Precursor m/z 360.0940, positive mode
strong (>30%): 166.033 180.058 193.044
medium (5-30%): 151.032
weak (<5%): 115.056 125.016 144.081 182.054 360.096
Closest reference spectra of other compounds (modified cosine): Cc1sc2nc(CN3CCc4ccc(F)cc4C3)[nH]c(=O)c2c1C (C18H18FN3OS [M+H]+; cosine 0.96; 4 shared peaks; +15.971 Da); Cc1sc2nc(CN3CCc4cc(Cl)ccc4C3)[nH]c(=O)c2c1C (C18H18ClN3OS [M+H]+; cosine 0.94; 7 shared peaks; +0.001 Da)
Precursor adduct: [M+H]+
Which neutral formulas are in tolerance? C11H9F4N9O (+0.3 ppm), C18H18ClN3OS (+2.3 ppm), C9H19Cl2N7O4 (-2.3 ppm); 108 CHNOPSFCl formulas within 10 ppm
Which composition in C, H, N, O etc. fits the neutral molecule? C18H18ClN3OS
What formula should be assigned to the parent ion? C18H19ClN3OS+
Fragment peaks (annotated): 193.044 C9H9N2OS+; 180.058 C10H11ClN+; 151.032 C7H7N2S+
Anyone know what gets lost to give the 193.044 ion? C9H10ClN
Name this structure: 2-[(5-chloro-1,2,3,4-tetrahydroisoquinolin-2-yl)methyl]-5,6-dimethyl-3H,4H-thieno[2,3-d]pyrimidin-4-one
What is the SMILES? Cc1sc2nc(CN3CCc4c(Cl)cccc4C3)[nH]c(=O)c2c1C
Instrument: Bruker timsTOF Pro 2
CE: 40 eV
Collision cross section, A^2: 186.9
